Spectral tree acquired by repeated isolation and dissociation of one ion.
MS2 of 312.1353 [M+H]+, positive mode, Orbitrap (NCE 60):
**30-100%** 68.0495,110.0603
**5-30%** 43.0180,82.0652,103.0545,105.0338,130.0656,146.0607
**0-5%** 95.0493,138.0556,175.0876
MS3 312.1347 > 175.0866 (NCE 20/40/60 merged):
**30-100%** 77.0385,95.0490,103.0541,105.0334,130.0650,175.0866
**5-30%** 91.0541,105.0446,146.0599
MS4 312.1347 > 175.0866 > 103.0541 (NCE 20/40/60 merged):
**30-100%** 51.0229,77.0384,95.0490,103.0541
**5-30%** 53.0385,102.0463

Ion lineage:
C17H18N3O3+ -(C7H7NO2)-> C10H11N2O+
{"formula": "C17H17N3O3", "smiles": "Cc1noc(C)c1CC(=O)NCc1cc(-c2ccccc2)on1"}
